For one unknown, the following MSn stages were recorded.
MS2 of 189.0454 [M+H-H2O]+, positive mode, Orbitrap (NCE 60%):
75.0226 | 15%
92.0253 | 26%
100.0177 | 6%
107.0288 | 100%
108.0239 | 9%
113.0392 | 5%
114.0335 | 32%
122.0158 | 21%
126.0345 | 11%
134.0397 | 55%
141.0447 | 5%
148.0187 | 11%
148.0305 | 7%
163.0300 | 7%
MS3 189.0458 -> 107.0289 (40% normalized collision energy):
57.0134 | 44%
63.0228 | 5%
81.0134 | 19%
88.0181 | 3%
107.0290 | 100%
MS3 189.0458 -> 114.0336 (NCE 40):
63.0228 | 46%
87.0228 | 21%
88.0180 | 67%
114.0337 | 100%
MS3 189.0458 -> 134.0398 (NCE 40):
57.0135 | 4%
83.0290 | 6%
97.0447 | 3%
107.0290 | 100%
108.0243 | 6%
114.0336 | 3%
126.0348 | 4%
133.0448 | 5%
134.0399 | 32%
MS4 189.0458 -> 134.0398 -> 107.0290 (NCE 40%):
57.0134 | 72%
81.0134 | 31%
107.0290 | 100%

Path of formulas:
C10H6FN2O+ -(C3H2N2O)-> C7H4F+
C10H6FN2O+ -(C2HNO)-> C8H5FN+ -(CHN)-> C7H4F+
Formula: C10H7FN2O2
Smiles: c1cc(F)c(C(=O)O)c(-n2cccn2)c1
